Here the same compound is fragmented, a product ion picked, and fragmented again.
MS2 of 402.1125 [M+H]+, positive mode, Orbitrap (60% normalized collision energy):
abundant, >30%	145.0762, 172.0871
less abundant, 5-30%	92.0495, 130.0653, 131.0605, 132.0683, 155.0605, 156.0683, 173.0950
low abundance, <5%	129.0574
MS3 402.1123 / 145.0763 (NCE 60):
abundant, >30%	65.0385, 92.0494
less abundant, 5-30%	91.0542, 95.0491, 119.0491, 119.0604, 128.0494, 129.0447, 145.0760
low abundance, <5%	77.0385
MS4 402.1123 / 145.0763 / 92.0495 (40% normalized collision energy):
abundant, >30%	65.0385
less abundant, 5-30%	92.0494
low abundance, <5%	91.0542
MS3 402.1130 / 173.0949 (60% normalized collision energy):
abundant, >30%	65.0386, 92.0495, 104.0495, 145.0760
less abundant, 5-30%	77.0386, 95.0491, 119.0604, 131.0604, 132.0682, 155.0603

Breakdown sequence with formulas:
C19H20N3O5S+, minus C10H11NO5S gives C9H9N2+, minus C3H3N gives C6H6N+
C19H20N3O5S+, minus C9H9O5S gives C10H11N3+
Q: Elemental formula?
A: C19H19N3O5S
Q: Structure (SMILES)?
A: c1(OC)cc(S(=O)(=O)Nc2cc(C)nn2-c2ccccc2)ccc1C(=O)OC
